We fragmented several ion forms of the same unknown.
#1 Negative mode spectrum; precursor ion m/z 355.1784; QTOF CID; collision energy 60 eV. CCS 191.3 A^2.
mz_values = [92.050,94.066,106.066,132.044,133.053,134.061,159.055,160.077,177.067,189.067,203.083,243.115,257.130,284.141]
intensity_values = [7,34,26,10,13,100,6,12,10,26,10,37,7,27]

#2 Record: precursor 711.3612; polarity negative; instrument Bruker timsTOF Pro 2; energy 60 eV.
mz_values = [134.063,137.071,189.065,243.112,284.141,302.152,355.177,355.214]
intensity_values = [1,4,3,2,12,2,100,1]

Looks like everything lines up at 356.1857 from 355.1784 as [M-H]-, 356.1842 from 711.3612 as [2M-H]- neutral.
Which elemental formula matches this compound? C19H24N4O3. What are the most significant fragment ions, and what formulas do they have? from the [2M-H]- precursor, 355.177 C19H23N4O3-, 137.071 C7H9N2O-. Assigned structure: CCc1nnc(C2CCCN(C(=O)c3cc(C4CC4)[nH]c(=O)c3)C2C)o1.
